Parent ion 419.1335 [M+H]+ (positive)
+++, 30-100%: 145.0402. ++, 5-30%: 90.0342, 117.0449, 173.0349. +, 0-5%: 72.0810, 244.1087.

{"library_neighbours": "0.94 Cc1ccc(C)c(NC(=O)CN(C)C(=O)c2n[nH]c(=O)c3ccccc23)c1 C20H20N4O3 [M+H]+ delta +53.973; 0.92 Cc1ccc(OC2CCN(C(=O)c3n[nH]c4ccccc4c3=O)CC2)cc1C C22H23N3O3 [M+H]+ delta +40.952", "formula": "C20H17F3N4O3", "smiles": "CCCN(CC(=O)Nc1ccc(F)c(F)c1F)C(=O)c1n[nH]c(=O)c2ccccc12", "instrument": "Bruker timsTOF Pro 2", "collision_energy": "60 eV", "ccs": "197.0"}
